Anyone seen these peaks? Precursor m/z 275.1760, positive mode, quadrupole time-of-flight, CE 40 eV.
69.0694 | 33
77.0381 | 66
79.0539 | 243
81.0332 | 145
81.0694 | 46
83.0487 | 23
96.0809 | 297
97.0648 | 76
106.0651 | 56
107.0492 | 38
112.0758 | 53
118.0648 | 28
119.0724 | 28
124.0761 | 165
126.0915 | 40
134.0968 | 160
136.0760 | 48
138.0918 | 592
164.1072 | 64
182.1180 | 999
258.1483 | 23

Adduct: [M+H]+
Candidate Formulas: C9H22N8S (-0.3 ppm), C16H22N2O2 (+2.2 ppm), C11H23ClN6 (+5.3 ppm), C11H22F4N2O (+6.9 ppm), C9H19FN8O (+7.8 ppm); 8 CHNOPSFCl formulas within 10 ppm
Formula: C16H22N2O2
Fragments: 182.1180 C10H16NO2+, 138.0918 C8H12NO+, 124.0761 C7H10NO+, 96.0809 C6H10N+, 79.0539 C6H7+
Smiles: CC(CNc1ccccc1)NC(=O)C1CC2CCC1O2
